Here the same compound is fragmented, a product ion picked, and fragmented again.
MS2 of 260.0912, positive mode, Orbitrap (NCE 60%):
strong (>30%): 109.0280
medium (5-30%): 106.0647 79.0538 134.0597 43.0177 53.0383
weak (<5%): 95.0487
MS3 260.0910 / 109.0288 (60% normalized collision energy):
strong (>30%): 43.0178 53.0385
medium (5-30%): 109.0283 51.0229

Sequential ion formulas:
C14H14NO4+, minus C8H9NO2 gives C6H5O2+
adduct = [M+H]+
formula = C14H13NO4
smiles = Cc1cccc(C(=O)O)c1NC(=O)c1ccoc1C
